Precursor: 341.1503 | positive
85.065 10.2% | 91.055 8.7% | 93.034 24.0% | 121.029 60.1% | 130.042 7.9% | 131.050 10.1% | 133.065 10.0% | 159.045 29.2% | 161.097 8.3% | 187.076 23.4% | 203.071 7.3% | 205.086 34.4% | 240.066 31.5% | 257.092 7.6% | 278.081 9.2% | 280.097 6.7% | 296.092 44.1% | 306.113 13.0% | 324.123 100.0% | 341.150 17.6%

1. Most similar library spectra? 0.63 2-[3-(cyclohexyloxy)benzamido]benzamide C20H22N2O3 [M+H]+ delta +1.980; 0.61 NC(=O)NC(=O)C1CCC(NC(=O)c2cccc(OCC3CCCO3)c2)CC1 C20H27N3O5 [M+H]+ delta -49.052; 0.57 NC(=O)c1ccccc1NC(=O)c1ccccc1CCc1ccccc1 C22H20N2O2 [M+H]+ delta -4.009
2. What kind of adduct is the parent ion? [M+H]+
3. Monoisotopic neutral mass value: 340.1423
4. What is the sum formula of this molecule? C19H20N2O4
5. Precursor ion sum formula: C19H21N2O4+
6. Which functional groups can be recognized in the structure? amide, benzene ring
7. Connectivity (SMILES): NC(=O)c1cccc(NC(=O)c2cccc(OCC3CCCO3)c2)c1
8. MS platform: Bruker timsTOF Pro 2
9. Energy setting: 20/40/60 eV combined
10. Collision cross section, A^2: 180.5
